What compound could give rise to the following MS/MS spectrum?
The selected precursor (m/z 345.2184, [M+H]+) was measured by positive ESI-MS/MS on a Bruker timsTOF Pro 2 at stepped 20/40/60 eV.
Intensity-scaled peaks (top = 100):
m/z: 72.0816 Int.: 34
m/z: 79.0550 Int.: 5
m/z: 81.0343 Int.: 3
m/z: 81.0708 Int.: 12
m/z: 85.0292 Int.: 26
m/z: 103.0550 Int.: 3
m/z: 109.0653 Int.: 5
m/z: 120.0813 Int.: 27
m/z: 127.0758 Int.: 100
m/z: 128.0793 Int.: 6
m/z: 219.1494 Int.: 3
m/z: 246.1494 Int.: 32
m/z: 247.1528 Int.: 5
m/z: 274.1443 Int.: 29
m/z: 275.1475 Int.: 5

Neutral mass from [M+H]+: 345.2184 - 1.0073 = 344.2111 Da.
At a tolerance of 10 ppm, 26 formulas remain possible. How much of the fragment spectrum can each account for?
C13H28N8OS +1.3 ppm, 86%
C20H28N2O3 +3.3 ppm, 95%
C14H29N6O2P +6.3 ppm, 95%
C13H25FN8O2 +7.8 ppm, 95%
Equal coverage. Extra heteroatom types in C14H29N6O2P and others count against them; C20H28N2O3 stands (+3.3 ppm, RDBE 8).
Identify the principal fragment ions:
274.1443 C16H20NO3+, loss of pyrrolidine (C4H9N)
246.1494 C15H20NO2+, loss of C5H9NO
127.0758 C7H11O2+, loss of C13H18N2O
120.0813 C8H10N+, loss of C12H19NO3; phenylalanine immonium
72.0816 C4H10N+, loss of C16H19NO3
Match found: C20H28N2O3 / O=C(CCC1CCCO1)NC(Cc1ccccc1)C(=O)N1CCCC1
